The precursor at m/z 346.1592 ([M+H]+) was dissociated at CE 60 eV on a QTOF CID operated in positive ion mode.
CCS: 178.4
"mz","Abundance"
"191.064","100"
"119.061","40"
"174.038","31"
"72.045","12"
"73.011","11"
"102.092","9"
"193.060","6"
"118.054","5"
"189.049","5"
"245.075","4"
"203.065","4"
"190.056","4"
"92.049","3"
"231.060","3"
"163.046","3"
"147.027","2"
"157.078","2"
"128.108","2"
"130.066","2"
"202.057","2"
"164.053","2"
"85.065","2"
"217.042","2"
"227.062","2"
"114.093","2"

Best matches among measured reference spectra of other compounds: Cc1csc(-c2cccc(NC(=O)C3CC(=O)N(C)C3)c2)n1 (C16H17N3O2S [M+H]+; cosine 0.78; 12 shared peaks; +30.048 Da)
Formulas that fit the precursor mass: C18H23N3O2S (+2.4 ppm), C14H29ClFNO3S (-6.2 ppm), C11H20FN9OS (+6.9 ppm); 58 CHNOPSFCl formulas within 10 ppm
Composition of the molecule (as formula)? C18H23N3O2S
Parent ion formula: C18H24N3O2S+
What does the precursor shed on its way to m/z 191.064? C8H13NO2
Groups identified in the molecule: amide, benzene ring, thiazole
Connectivity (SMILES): Cc1csc(-c2cccc(NC(=O)CCNC(=O)C(C)(C)C)c2)n1
